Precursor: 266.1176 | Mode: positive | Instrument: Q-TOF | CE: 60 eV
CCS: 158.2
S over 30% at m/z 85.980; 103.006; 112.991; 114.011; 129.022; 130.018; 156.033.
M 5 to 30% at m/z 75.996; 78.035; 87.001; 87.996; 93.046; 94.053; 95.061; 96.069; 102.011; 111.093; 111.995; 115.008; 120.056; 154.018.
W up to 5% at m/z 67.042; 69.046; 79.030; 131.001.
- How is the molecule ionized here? [M+H]+
- what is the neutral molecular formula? C12H16ClN5
- Identify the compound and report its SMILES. CC(C)c1nccn1CCNc1ncc(Cl)cn1
